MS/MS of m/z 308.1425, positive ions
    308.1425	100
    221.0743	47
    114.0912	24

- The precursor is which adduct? [M+H]+
- What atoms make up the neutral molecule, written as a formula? C15H21N3O2S
- Substructure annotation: tertiary amine, benzene ring, morpholine, thiazole
- Predicted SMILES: CCOc1ccc2nc(NCCN3CCOCC3)sc2c1
- Instrument: Orbitrap ID-X
- CE: 20% (normalized)
